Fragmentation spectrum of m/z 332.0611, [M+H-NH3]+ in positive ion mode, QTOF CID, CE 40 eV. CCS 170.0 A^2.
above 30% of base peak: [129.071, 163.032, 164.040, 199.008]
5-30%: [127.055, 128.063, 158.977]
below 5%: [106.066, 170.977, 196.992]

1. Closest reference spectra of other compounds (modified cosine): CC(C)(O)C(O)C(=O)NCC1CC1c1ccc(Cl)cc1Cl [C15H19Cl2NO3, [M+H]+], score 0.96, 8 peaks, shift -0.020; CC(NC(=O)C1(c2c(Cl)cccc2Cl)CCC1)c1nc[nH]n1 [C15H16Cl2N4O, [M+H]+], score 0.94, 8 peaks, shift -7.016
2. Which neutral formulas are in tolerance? C18H18Cl2N2O (+2.2 ppm), C15H15F3O6 (-4.9 ppm), C10H21FN2O6S2 (-6.1 ppm), C18H17FO4S (-8.0 ppm); 115 CHNOPSFCl formulas within 10 ppm
3. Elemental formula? C18H18Cl2N2O
4. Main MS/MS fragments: 199.008 C10H9Cl2+, 164.040 C10H9Cl+, 163.032 C10H8Cl+, 158.977 C7H5Cl2+, 129.071 C10H9+
5. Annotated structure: NCc1ccc(NC(=O)C2(c3c(Cl)cccc3Cl)CCC2)cc1
6. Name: N-[4-(aminomethyl)phenyl]-1-(2,6-dichlorophenyl)cyclobutane-1-carboxamide
